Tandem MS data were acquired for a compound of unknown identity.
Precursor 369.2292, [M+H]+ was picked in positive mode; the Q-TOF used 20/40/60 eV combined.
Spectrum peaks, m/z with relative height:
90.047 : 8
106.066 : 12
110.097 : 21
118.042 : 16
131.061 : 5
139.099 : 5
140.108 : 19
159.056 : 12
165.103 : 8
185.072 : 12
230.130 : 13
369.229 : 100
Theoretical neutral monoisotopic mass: 368.2212. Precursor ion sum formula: C21H29N4O2+. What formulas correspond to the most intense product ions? 140.108 C8H14NO+; 118.042 C6H4N3+; 110.097 C7H12N+. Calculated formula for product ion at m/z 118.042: C6H4N3+. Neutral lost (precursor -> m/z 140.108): C13H15N3O. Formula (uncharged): C21H28N4O2. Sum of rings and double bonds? 10. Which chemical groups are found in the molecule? tertiary amine; benzene ring; piperidine; morpholine; pyrrolidine. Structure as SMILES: c1cc(-c2nc(C3CN4CCCCC4CO3)no2)ccc1CN1CCCC1.
